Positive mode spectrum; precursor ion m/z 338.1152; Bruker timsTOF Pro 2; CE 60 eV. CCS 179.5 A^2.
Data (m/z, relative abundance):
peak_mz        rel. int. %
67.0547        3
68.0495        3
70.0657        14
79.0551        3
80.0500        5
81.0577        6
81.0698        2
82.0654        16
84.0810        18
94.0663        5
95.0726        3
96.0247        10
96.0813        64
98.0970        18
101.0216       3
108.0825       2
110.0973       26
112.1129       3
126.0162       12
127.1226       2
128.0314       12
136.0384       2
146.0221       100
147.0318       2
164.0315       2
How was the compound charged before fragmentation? [M+H]+. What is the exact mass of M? 337.1072. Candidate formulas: C13H18F3N3O2S (+2.2 ppm), C15H19N3O4S (-5.1 ppm), C7H19Cl2F2N9 (-8.7 ppm), C19H16FN3S (+9.0 ppm), C17H21Cl2N3 (-9.9 ppm); 71 CHNOPSFCl formulas within 10 ppm. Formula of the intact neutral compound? C13H18F3N3O2S. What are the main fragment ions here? 146.0221 C6H3F3N+, 110.0973 C7H12N+, 98.0970 C6H12N+, 96.0813 C6H10N+, 84.0810 C5H10N+, 82.0654 C5H8N+, 81.0577 C5H7N+, 70.0657 C4H8N+. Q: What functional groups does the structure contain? tertiary amine, sulfonamide, pyridine, piperidine, trifluoromethyl. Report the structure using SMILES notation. CN1CCCC(CNS(=O)(=O)c2ccc(C(F)(F)F)nc2)C1.
